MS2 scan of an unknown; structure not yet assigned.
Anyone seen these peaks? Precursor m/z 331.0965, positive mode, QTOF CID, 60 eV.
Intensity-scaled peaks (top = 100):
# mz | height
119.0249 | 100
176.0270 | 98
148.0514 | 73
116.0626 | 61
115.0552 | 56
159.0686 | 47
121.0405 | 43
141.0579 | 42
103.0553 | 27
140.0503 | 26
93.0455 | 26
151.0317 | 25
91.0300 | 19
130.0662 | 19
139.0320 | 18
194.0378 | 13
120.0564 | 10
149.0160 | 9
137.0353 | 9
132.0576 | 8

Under [M+H]+, neutral M equals 331.0965 - 1.0073 = 330.0892 Da.
A 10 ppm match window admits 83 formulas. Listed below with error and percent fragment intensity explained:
C12H16FN4O4P -0.3 ppm, 100%
C11H12F2N6O4 +1.3 ppm, 100%
C16H15ClN4O2 +2.6 ppm, 100%
C15H15N4O3P +3.2 ppm, 100%
Coverage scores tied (C16H15ClN4O2, C11H12F2N6O4); formula set to C16H15ClN4O2 (+2.6 ppm, RDBE 11).
MS2 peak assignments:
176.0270 C10H7ClN+, loss of C6H9N3O2
148.0514 C7H6N3O+, loss of C9H10ClNO
141.0579 C10H7N+, loss of C6H9ClN3O2
140.0503 C10H6N+, loss of C6H10ClN3O2
121.0405 C6H5N2O+, loss of C10H11ClN2O
116.0626 C9H8+, loss of C7H8ClN4O2
115.0552 C9H7+, loss of C7H9ClN4O2
103.0553 C8H7+, loss of C8H9ClN4O2
93.0455 C5H5N2+, loss of C11H11ClN2O2
Identified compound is N-(6-carbamoylpyridin-3-yl)-6-chloro-1,2,3,4-tetrahydroisoquinoline-2-carboxamide; C16H15ClN4O2; NC(=O)c1ccc(NC(=O)N2CCc3cc(Cl)ccc3C2)cn1
